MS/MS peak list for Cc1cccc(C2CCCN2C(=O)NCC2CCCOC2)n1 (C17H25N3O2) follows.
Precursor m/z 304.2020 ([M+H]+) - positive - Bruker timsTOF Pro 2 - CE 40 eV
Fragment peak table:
- s [30-100%]: 94.066 [C6H8N+]	134.097 [C9H12N+]	146.097 [C10H12N+]	163.124 [C10H15N2+]	189.103 [C11H13N2O+]
- m [5-30%]: 131.074 [C9H9N+]	132.082 [C9H10N+]	133.089 [C9H11N+]
